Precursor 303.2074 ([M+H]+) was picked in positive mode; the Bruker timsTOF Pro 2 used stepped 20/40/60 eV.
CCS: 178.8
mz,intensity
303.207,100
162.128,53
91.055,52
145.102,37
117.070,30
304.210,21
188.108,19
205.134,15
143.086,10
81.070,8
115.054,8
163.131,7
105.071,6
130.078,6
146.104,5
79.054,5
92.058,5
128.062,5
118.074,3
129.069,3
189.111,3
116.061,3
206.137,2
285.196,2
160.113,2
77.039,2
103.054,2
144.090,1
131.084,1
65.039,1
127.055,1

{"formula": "C18H26N2O2", "smiles": "O=C(NC1CCC(O)CC1)N1CCC(Cc2ccccc2)C1"}
